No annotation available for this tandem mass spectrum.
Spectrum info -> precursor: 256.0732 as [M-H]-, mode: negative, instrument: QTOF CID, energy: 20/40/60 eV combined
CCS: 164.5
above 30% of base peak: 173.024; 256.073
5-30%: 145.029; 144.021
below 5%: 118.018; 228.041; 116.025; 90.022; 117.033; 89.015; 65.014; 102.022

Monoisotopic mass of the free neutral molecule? 257.0800. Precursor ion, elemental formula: C13H10N3O3-. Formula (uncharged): C13H11N3O3. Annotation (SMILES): c1cc2oc(=O)[nH]c2cc1-c1noc(C2CCC2)n1.
